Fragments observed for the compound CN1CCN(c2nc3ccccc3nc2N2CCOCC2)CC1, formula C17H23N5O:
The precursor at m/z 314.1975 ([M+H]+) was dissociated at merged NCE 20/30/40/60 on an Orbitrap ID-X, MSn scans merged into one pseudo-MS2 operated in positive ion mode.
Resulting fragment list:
Big peaks | 145.0758, 172.0869 [C10H10N3+], 257.1398 [C14H17N4O+], 314.1976 [C17H24N5O+]
Mid-size peaks | 84.0807 [C5H10N+], 186.1025 [C11H12N3+], 213.1136 [C12H13N4+]
Small peaks | 42.0337 [C2H4N+], 58.0650 [C3H8N+], 129.0446 [C8H5N2+], 131.0602 [C8H7N2+], 147.0551, 159.0915, 170.0713 [C10H8N3+], 171.0793, 211.0979 [C12H11N4+]
